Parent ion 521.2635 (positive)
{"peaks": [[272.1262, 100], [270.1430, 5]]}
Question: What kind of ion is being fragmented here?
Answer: [2M+Na]+
Question: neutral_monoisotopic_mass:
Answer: 249.1365
Question: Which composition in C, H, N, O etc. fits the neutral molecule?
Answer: C14H19NO3
Question: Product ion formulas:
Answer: 272.1262 C14H19NNaO3+
Question: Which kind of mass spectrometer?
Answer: Bruker timsTOF Pro 2
Question: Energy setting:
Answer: 20 eV
Question: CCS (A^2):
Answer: 229.3
